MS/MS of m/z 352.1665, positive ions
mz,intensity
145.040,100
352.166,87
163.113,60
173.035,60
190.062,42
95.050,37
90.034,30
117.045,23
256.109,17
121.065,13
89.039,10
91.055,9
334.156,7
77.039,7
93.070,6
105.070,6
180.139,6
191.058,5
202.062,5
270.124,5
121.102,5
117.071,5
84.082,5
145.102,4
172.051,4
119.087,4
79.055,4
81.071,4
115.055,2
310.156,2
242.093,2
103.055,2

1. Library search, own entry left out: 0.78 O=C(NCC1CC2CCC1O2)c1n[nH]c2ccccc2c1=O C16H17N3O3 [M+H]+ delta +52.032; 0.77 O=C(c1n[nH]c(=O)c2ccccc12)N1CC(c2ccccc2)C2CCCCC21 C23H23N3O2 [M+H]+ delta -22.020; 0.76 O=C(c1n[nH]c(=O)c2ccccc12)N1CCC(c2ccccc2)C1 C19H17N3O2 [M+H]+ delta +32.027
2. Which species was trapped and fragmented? [M+H]+
3. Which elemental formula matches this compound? C20H21N3O3
4. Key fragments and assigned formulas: 256.109 C14H14N3O2+; 190.062 C9H8N3O2+; 173.035 C9H5N2O2+; 163.113 C11H15O+; 145.040 C8H5N2O+; 117.045 C7H5N2+; 95.050 C6H7O+; 90.034 C6H4N+
5. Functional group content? amide, benzene ring, furan
6. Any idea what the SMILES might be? Cc1ccc(C2CCCCCN2C(=O)c2n[nH]c3ccccc3c2=O)o1
7. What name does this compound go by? 3-[2-(5-methylfuran-2-yl)azepane-1-carbonyl]-1,4-dihydrocinnolin-4-one
8. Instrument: Bruker timsTOF Pro 2
9. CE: 20/40/60 eV combined
10. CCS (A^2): 177.8
